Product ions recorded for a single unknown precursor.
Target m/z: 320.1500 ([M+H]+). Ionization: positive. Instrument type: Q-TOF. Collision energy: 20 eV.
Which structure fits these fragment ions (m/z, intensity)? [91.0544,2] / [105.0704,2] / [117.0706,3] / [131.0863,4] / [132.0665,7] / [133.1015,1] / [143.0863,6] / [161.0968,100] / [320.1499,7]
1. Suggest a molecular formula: C17H21NO5
2. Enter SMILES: N1(C(=O)C2(c3ccccc3)CCOCC2)CCOC(C(=O)O)C1
